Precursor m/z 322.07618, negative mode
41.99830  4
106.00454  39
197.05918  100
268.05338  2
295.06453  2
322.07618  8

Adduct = [M-H]-
Neutral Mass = 323.0825
Candidate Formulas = C15H15ClFN3O2 (-0.7 ppm), C16H13N5OS (-1.9 ppm), C11H13F4N5S (+2.1 ppm), C16H19ClNO2P (-2.3 ppm), C18H14ClN3O (+2.8 ppm); 30 CHNOPSFCl formulas within 5 ppm
Formula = C18H14ClN3O
Fragments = 197.05918 C11H7N3O-, 106.00454 C4N3O-
Smiles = Cc1cccc(-c2nc(C#N)c(NCc3ccccc3Cl)o2)c1
Instrument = Orbitrap ID-X, MSn scans merged into one pseudo-MS2
Collision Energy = NCE 15/20/30/40/60 merged
